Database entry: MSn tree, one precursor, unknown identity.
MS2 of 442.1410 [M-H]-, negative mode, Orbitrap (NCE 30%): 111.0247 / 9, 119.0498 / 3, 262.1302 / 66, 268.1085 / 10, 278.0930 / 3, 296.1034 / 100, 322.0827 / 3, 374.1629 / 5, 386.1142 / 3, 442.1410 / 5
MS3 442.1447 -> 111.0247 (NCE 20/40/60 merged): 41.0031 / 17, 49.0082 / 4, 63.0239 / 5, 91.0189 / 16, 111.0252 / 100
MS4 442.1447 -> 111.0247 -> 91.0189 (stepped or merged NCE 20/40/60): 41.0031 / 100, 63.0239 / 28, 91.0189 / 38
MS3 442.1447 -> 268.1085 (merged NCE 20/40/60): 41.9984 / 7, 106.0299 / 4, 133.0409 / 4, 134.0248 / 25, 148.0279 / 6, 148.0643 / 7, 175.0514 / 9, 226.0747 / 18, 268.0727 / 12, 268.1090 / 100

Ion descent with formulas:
C25H20N3O5- -(C16H17N3O5)-> C9H3-
C25H20N3O5- -(C10H6O3)-> C15H14N3O2-
FORMULA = C25H21N3O5
SMILES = CC1Oc2ccc(NC(=O)c3cccc(NC(=O)C4Cc5ccccc5O4)c3)cc2NC1=O
